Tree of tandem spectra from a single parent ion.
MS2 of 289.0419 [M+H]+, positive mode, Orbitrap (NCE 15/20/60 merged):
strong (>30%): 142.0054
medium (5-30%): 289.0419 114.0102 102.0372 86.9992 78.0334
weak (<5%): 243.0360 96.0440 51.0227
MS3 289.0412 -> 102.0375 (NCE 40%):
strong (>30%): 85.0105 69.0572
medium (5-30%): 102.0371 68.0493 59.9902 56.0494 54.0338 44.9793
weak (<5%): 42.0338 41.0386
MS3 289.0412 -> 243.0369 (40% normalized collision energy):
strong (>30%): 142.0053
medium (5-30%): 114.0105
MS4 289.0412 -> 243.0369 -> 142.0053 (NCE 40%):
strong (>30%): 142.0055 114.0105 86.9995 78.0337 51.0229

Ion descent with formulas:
C11H14ClN2O3S+ -(C7H6ClNO3)-> C4H8NS+
C11H14ClN2O3S+ -(CH2O2)-> C10H12ClN2OS+ -(C4H7NS)-> C6H5ClNO+
Formula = C11H13ClN2O3S
Smiles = c1(Cl)cc(C(=O)NC2(C(=O)O)CCSC2)n(C)c1
